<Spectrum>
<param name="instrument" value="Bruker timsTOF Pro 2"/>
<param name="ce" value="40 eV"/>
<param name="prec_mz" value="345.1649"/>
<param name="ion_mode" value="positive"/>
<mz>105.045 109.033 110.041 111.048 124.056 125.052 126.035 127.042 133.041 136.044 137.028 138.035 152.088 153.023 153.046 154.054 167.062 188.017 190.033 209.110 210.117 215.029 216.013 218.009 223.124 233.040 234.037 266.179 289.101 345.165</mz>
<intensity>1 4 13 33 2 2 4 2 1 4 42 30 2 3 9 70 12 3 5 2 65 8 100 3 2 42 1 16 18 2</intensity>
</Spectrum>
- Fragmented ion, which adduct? [M+H]+
- Formula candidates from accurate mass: C16H25FN2O3S (+1.8 ppm), C15H27ClF2O4 (+3.0 ppm), C11H21ClN10O (-3.5 ppm), C9H26ClN8O2P (-8.3 ppm), C14H24F4N2OS (+8.9 ppm); 62 CHNOPSFCl formulas within 10 ppm
- What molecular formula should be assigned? C16H25FN2O3S
- Neutral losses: C4H8 (butene) to 289.101
- Which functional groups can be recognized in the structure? amide; aniline nitrogen; sulfonamide; benzene ring; aryl fluoride
- Elucidated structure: CC(C)CN(CC(C)C)C(=O)c1ccc(F)c(NS(C)(=O)=O)c1
- What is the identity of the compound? 4-fluoro-3-methanesulfonamido-N,N-bis(2-methylpropyl)benzamide
